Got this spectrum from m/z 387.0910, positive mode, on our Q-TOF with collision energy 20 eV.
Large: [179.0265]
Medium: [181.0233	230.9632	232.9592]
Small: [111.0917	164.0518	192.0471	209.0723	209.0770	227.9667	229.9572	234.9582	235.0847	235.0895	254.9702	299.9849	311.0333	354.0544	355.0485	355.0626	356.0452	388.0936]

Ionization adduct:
[M+H]+
Mass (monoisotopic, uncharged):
386.0833
Precursor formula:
C20H17ClFN2O3+
Product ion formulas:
356.0452 C19H12ClFNO3+, 354.0544 C19H12ClFN2O2+, 209.0723 C10H10FN2O2+
Q: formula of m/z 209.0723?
C10H10FN2O2+
The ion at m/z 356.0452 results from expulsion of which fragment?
CH5N
Q: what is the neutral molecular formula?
C20H16ClFN2O3
How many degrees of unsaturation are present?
13
What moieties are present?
amide; lactam; benzene ring; furan; aryl fluoride; aryl chloride
What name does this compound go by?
N-[1-(5-chloro-1-benzofuran-2-yl)ethyl]-7-fluoro-2-oxo-1,2,3,4-tetrahydroquinoline-4-carboxamide
SMILES:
CC(NC(=O)C1CC(=O)Nc2cc(F)ccc21)c1cc2cc(Cl)ccc2o1
